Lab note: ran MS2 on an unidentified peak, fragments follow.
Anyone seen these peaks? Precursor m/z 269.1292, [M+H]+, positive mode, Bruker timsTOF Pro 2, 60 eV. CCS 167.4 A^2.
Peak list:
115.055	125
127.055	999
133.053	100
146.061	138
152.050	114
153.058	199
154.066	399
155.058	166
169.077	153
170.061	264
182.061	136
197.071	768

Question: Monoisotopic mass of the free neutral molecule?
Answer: 268.1212
Question: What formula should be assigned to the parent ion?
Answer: C16H17N2O2+
Question: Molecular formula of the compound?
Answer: C16H16N2O2
Question: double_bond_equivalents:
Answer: 10
Question: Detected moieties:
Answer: lactam, benzene ring, pyridine
Question: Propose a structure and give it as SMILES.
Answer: CC(C)Oc1ccccc1-c1cnc2c(c1)CC(=O)N2
Question: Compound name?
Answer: 5-[2-(propan-2-yloxy)phenyl]-1H,2H,3H-pyrrolo[2,3-b]pyridin-2-one
